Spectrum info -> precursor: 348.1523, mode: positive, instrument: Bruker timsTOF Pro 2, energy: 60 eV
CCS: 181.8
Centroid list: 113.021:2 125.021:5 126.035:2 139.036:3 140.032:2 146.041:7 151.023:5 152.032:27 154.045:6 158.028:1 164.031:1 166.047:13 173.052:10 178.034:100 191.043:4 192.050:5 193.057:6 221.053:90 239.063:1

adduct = [M+H]+
neutral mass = 347.1445
precursor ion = C18H20F2N3O2+
formula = C18H19F2N3O2
rdbe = 10
smiles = c1cc(F)cc(F)c1-n1nc(C(=O)N2C3CCC2CC(O)C3)cc1C
